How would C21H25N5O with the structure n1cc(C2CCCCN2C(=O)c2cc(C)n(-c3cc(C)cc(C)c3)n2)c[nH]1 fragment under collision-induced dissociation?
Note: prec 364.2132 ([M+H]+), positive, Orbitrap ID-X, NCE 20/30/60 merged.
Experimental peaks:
S (over 30%): 231.1129. M (5 to 30%): 135.0914 [C8H11N2+]; 146.0962; 163.1228; 169.0761 [C11H9N2+]; 170.0838 [C11H10N2+]; 213.1024 [C13H13N2O+]; 230.1289 [C13H16N3O+]; 364.2133 [C21H26N5O+]. W (up to 5%): 117.0698; 118.0650 [C8H8N+]; 131.0728; 143.0729; 144.0807; 155.0602; 158.0964; 174.0913; 202.0864.
